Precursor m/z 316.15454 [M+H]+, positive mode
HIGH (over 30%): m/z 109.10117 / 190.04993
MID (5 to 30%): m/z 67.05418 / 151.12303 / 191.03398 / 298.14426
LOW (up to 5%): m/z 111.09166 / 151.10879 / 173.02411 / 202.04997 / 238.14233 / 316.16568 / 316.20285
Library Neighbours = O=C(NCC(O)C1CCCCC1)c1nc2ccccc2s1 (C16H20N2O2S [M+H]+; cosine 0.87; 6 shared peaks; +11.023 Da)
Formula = C18H21NO4
Fragments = 298.14426 C18H20NO3+; 202.04997 C11H8NO3+; 190.04993 C10H8NO3+; 109.10117 C8H13+; 67.05418 C5H7+
Smiles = O=C(NCC1(O)CCCCCC1)c1cc2ccccc2oc1=O
Instrument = Orbitrap ID-X
Collision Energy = 20% (normalized)
